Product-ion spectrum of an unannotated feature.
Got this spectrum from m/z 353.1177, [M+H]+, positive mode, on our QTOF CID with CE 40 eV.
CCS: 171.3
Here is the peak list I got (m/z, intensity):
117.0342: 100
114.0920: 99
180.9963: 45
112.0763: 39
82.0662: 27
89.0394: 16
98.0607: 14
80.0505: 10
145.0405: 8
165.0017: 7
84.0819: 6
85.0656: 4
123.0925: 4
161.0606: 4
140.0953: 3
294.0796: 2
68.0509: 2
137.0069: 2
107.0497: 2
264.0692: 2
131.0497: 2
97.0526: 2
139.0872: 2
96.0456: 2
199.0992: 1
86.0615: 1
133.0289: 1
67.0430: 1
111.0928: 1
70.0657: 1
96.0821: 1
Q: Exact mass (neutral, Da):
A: 352.1093
Q: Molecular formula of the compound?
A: C16H20N2O5S
Q: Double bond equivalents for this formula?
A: 8
Q: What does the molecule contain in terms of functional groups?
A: amide, methoxy, sulfonamide, benzene ring, pyrrolidine, furan
Q: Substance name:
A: 1-(1-benzofuran-7-sulfonyl)-2-(methoxymethyl)-N-methylpyrrolidine-2-carboxamide
Q: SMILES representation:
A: CNC(=O)C1(COC)CCCN1S(=O)(=O)c1cccc2ccoc12
